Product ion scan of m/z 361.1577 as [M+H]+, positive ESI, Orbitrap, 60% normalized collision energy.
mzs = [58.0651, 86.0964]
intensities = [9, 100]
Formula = C19H24N2O3S
Groups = ester, amide, methoxy, tertiary amine, benzene ring, thiophene
Smiles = CCN(CC)CCC(=O)Nc1sc(-c2ccccc2)cc1C(=O)OC
